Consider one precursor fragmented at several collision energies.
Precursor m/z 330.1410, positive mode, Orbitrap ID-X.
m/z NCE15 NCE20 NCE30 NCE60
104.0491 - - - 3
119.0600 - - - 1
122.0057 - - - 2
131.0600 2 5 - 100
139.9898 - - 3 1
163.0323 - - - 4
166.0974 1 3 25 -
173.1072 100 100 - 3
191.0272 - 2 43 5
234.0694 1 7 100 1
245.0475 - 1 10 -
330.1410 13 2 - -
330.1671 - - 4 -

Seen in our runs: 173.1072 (C11H13N2+) tops the low-energy scan, 131.0600 (C8H7N2+) tops the high-energy scan.
1. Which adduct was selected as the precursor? [M+H]+
2. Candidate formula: C18H17F2N3O
3. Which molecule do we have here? 3,4-DIFLUORO-N-{[1-(PROPAN-2-YL)-1H-INDAZOL-3-YL]METHYL}BENZAMIDE
4. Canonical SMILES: c1(CNC(=O)c2ccc(F)c(F)c2)nn(C(C)C)c2ccccc12
